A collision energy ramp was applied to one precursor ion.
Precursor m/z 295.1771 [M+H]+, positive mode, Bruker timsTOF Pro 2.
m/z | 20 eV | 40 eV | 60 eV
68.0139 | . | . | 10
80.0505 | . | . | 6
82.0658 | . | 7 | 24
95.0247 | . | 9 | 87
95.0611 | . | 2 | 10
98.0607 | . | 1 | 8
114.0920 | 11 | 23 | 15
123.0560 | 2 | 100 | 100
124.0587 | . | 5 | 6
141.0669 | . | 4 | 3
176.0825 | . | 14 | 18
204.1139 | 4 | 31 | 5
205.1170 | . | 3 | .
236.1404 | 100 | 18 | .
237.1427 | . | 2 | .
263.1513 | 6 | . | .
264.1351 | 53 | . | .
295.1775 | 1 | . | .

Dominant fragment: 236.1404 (C12H18N3O2+) at low energy, 123.0560 (C6H7N2O+) at high energy.
Q: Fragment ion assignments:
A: 264.1351 C13H18N3O3+; 236.1404 C12H18N3O2+; 204.1139 C11H14N3O+; 176.0825 C9H10N3O+; 123.0560 C6H7N2O+; 114.0920 C6H12NO+; 95.0247 C4H3N2O+; 82.0658 C5H8N+
Q: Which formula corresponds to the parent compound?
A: C14H22N4O3
Q: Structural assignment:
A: CCn1ccnc1C(=O)N1CCCC1(COC)C(=O)NC
